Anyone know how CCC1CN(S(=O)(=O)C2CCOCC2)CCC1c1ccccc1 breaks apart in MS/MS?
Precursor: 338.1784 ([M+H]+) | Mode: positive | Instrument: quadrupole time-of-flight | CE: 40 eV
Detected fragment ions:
(82.065 : 98)(C5H8N+) (85.065 : 78)(C5H9O+) (91.055 : 277)(C7H7+) (96.081 : 54)(C6H10N+) (105.070 : 94)(C8H9+) (110.096 : 50)(C7H12N+) (111.104 : 47)(C7H13N+) (117.070 : 885)(C9H9+) (129.070 : 40)(C10H9+) (131.086 : 57)(C10H11+)
(132.082 : 75)(C9H10N+) (133.089 : 100)(C9H11N+) (159.117 : 145)(C12H15+) (188.144 : 361)(C13H18N+) (190.160 : 841)(C13H20N+) (202.160 : 1000)
